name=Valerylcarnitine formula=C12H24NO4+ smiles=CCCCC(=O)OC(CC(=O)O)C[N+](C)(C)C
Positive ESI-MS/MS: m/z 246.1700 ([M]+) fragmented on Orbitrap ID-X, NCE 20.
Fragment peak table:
60.0808=15, 85.0284=100, 85.0647=3, 144.1019=2, 187.0967=21, 246.1702=40
